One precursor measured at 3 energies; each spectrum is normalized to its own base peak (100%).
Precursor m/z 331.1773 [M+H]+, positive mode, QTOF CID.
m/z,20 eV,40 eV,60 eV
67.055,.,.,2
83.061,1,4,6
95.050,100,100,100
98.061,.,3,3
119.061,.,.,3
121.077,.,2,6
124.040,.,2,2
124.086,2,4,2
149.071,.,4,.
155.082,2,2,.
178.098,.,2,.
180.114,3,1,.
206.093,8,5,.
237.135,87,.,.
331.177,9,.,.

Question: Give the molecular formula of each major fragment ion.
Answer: 237.135 C11H17N4O2+; 95.050 C6H7O+
Question: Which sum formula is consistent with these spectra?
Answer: C17H22N4O3
Question: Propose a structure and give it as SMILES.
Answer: Cc1ccc(CN(C)C(=O)C2CC(=O)N(C)C2c2nccn2C)o1
